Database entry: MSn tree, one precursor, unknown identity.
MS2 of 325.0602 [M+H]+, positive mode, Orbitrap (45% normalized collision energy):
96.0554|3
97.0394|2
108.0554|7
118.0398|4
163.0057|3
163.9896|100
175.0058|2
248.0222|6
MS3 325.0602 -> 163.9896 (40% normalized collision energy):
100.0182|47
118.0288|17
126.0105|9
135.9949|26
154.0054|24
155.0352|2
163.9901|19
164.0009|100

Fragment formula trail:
C15H10ClN6O+ -(C7H7N5)-> C8H3ClNO+
Question: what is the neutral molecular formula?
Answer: C15H9ClN6O
Question: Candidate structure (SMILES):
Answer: n1cccnc1-n1cc(NC(=O)c2cc(C#N)ccc2Cl)cn1
Question: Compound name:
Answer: 2-chloro-5-cyano-N-[1-(pyrimidin-2-yl)-1H-pyrazol-4-yl]benzamide
